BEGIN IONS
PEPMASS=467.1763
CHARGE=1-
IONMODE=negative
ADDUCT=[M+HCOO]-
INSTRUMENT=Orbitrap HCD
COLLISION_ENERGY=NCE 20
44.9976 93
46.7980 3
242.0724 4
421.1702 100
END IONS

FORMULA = C23H26N4O2S
PRECURSOR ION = C24H27N4O4S-
SMILES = Cn1c(CNC(=O)C2CCc3sc(C(=O)N4CCCC4)cc3C2)nc2ccccc21
